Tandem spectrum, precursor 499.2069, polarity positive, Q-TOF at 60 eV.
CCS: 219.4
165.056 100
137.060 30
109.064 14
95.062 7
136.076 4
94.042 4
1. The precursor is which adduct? [2M+H]+
2. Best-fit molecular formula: C13H15NO4
3. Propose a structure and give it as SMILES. COc1ccc(C(NC(=O)C2CC2)C(=O)O)cc1
